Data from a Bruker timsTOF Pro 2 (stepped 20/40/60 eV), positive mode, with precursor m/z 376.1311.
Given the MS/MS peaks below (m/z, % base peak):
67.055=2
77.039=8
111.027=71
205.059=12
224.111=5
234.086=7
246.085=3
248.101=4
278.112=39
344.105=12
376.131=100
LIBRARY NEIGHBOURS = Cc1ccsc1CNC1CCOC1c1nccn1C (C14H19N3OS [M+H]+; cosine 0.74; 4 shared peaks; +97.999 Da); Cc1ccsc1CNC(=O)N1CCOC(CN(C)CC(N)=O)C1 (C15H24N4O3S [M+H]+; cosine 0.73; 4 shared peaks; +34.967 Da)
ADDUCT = [M+H]+
FORMULA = C16H20F3N3O2S
FRAGMENTS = 344.105 C15H17F3N3OS+; 248.101 C10H13F3N3O+; 234.086 C9H11F3N3O+; 205.059 C8H8F3N2O+; 111.027 C6H7S+
NEUTRAL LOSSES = CH4O (methanol) to 344.105
RDBE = 7
SMILES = COC1(c2nc(CC(F)(F)F)no2)CCN(CCc2cccs2)CC1
